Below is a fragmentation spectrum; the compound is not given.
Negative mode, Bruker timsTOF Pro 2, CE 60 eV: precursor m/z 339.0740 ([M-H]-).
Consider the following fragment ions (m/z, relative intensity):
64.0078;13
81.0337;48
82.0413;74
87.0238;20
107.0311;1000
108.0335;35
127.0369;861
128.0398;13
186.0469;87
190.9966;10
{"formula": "C14H14F2N4O2S", "smiles": "Cc1cc(F)c(S(=O)(=O)Nc2ccn(CCCC#N)n2)cc1F", "name": "N-[1-(3-cyanopropyl)-1H-pyrazol-3-yl]-2,5-difluoro-4-methylbenzene-1-sulfonamide"}
